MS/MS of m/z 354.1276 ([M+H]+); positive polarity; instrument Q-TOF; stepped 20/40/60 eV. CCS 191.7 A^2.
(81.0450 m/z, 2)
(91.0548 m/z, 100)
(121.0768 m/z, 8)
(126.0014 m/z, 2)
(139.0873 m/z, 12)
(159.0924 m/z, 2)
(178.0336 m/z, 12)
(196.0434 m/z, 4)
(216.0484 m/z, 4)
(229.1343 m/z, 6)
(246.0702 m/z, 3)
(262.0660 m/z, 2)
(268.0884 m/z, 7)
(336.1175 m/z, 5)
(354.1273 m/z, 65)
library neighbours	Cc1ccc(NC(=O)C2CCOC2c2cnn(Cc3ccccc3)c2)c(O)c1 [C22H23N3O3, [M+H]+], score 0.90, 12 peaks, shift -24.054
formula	C19H19N3O2S
groups	amide; benzene ring; thiophene; pyrazole
smiles	O=C(Nc1ccsc1)C1CCOC1c1cnn(Cc2ccccc2)c1
